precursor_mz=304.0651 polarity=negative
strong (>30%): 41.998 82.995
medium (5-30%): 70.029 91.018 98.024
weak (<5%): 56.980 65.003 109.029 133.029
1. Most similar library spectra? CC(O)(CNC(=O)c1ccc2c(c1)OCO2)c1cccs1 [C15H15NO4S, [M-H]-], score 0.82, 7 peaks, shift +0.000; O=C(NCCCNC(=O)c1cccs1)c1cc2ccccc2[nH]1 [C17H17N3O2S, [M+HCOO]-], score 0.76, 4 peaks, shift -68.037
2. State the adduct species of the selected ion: [M-H]-
3. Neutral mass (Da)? 305.0722
4. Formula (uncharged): C15H15NO4S
5. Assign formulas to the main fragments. 98.024 C4H4NO2-, 91.018 C6H3O-, 82.995 C4H3S-, 70.029 C3H4NO-, 41.998 CNO-
6. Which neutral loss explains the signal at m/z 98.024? C11H10O2S
7. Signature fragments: 41.998 = cyanate
8. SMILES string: C(=O)(NCC(C)(O)c1ccc2c(c1)OCO2)c1cccs1
9. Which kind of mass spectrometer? Orbitrap ID-X
10. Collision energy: 60% (normalized)
